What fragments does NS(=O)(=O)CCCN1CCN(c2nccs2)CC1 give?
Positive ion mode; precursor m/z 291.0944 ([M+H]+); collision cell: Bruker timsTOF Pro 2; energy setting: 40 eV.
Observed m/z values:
above 30% of base peak:
127.033
5-30%:
148.043, 122.027, 153.049, 84.081, 100.022, 165.070, 82.065
CCS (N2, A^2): 161.7
